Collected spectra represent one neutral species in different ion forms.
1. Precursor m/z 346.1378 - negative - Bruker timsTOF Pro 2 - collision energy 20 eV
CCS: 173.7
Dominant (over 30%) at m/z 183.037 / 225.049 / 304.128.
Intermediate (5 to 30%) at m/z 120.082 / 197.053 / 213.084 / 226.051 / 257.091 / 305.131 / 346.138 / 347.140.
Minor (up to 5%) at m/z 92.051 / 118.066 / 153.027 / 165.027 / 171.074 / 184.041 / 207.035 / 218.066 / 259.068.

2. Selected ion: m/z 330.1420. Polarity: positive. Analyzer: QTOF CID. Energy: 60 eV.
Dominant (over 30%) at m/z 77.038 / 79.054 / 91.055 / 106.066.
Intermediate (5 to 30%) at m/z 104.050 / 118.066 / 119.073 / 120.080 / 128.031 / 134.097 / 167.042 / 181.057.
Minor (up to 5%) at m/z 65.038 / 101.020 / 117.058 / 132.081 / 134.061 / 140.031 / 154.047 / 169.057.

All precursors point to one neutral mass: 347.1451 from 346.1378 as [M-H]-; 347.1453 from 330.1420 as [M+H-H2O]+.
1. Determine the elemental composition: C18H19F2N3O2
2. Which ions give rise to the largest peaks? from the [M-H]- precursor, 304.128 C16H16F2N3O-; 225.049 C10H7F2N2O2-; 197.053 C9H7F2N2O-; 183.037 C8H5F2N2O-; 120.082 C8H10N-
3. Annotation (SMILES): CCN(C(=O)CNc1cc(F)c(F)cc1NC(C)=O)c1ccccc1
